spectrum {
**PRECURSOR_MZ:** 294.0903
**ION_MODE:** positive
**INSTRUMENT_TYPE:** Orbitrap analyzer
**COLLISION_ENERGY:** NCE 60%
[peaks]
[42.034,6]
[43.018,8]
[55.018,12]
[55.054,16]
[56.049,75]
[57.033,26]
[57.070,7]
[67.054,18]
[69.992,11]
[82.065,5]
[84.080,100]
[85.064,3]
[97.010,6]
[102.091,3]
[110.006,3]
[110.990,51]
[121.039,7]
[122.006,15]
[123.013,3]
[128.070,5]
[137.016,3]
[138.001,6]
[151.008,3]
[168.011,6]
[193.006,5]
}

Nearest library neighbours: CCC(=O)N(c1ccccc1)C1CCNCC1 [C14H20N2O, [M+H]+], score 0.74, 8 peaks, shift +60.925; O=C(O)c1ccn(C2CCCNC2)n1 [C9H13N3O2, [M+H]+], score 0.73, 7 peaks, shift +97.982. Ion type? [M+H]+. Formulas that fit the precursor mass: C11H17F2N3S2 (-0.6 ppm), C13H15N3O3S (-1.3 ppm), C13H12F5NO (-3.0 ppm), C14H16NO4P (+4.5 ppm); 24 CHNOPSFCl formulas within 5 ppm. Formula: C13H15N3O3S. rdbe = 8. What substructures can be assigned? alcohol, urea, piperidine, thiophene. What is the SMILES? O=C(Nc1cc(-c2cccs2)on1)N1CCC(O)CC1. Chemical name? 4-hydroxy-N-[5-(thiophen-2-yl)-1,2-oxazol-3-yl]piperidine-1-carboxamide.
